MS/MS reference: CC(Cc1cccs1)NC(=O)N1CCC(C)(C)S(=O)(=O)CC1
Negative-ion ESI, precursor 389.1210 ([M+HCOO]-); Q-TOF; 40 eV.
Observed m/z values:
63.963 15 "O2S-"
64.971 4 "HO2S-"
90.986 10 "C2H3O2S-"
176.075 100 "C7H14NO2S-"
CCS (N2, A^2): 187.1
